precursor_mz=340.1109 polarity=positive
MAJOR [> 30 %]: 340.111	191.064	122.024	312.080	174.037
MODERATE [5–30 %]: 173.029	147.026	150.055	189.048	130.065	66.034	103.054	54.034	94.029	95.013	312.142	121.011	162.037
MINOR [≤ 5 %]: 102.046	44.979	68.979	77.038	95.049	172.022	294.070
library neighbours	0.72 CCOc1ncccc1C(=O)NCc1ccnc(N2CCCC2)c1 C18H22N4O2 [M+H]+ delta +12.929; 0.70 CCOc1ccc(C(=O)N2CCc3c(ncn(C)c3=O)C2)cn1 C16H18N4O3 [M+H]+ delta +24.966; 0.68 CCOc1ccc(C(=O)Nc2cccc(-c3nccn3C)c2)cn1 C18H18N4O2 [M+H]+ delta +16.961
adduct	[M+H]+
candidate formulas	C7H17ClF3N7O3 (+0.8 ppm), C10H18F5N3O2S (-1.1 ppm), C18H17N3O2S (-1.5 ppm), C10H19ClFN7OS (-2.4 ppm), C12H19ClF5NO2 (+3.5 ppm); 37 CHNOPSFCl formulas within 5 ppm
formula	C18H17N3O2S
neutral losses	C2H4 (ethylene) to 312.080
groups	amide; pyridine; thiophene
smiles	CCOc1ccc(C(=O)NCc2cncc(-c3cccs3)c2)cn1
instrument	Orbitrap ID-X, MSn scans merged into one pseudo-MS2
collision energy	merged NCE 20/40/45/60
